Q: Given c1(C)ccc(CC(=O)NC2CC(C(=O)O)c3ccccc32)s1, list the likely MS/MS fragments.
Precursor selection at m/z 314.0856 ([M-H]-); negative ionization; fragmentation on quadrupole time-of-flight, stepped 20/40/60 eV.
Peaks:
270.096 -> I=100
111.027 -> I=53
115.055 -> I=17
314.087 -> I=10
154.033 -> I=7
130.066 -> I=6
153.025 -> I=4
109.011 -> I=2
CCS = 246.1
